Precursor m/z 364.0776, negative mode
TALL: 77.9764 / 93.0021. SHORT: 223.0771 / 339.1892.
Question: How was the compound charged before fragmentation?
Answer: [M-H]-
Question: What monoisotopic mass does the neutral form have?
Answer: 365.0852
Question: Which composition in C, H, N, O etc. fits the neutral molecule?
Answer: C18H20ClNO3S
Question: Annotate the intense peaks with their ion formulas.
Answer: 93.0021 C2H5O2S-
Question: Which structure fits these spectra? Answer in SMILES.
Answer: O=C(CS(=O)(=O)CCCc1ccccc1)NCc1ccc(Cl)cc1
Question: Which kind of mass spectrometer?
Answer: Bruker timsTOF Pro 2
Question: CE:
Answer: 60 eV
Question: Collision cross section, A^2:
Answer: 203.7
